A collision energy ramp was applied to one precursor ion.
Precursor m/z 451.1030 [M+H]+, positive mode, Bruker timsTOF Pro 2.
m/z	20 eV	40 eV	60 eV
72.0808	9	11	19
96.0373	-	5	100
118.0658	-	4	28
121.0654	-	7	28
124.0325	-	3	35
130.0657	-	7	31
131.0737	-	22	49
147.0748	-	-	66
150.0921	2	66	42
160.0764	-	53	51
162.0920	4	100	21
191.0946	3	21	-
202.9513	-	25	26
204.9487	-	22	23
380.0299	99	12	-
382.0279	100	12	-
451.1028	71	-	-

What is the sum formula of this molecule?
C21H24BrFN2O3
SMILES:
COc1ccccc1C(CNC(=O)COc1ccc(F)cc1Br)N1CCCC1
